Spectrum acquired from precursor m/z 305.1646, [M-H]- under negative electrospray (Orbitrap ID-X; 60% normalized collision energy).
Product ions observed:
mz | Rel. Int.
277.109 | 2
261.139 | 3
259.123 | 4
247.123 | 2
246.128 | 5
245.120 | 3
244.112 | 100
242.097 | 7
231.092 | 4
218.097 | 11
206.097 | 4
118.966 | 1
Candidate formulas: C13H19FN8 (+0.7 ppm), C10H20F2N8O (-3.1 ppm), C20H22N2O (-4.4 ppm); 8 CHNOPSFCl formulas within 5 ppm. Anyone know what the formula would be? C20H22N2O. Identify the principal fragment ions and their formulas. 244.112 C18H14N-, 242.097 C18H12N-, 218.097 C16H12N-. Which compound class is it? Carbazoles. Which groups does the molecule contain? alcohol, secondary amine, benzene ring, indole. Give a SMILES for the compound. OCCNC1CCCc2c1[nH]c1ccc(-c3ccccc3)cc21. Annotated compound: CASIN.
